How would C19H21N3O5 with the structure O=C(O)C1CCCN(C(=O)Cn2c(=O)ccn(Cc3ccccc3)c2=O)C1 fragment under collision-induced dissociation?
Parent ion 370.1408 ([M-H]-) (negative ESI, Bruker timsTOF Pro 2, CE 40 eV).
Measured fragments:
99.021  4%, 128.071  5%, 138.058  4%, 158.055  4%, 167.051  4%, 167.083  100%, 265.098  3%, 308.115  19%
